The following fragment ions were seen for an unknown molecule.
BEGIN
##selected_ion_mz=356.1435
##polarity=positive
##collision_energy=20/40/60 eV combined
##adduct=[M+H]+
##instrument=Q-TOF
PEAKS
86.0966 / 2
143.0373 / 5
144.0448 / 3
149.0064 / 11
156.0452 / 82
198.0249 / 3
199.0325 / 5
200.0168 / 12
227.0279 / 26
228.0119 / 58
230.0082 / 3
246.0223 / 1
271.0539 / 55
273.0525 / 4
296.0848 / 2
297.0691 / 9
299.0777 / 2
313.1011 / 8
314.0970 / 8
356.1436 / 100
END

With [M+H]+ as the ion type, we get M = 356.1435 - 1.0073 = 355.1362.
Formula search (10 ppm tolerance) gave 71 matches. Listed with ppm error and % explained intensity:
C19H21N3O2S +2.2 ppm, 97%
C11H17N9O5 +2.7 ppm, 97%
C16H19F2N3O4 +5.2 ppm, 97%
While C19H21N3O2S and C11H17N9O5 explain an equal share of the peaks, the assignment goes to C19H21N3O2S (+2.2 ppm, RDBE 11).
The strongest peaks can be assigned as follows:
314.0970 C16H16N3O2S+, loss of propene (C3H6)
313.1011 C17H17N2O2S+, loss of C2H5N
297.0691 C16H13N2O2S+, loss of C3H9N
271.0539 C14H11N2O2S+, loss of C5H11N
228.0119 C12H6NO2S+, loss of C7H16N2
227.0279 C12H7N2OS+, loss of C7H15NO
200.0168 C11H6NOS+, loss of C8H16N2O
Answer: C19H21N3O2S, CC(C)N1CCN(C(=O)c2csc(-c3cc4ccccc4o3)n2)CC1
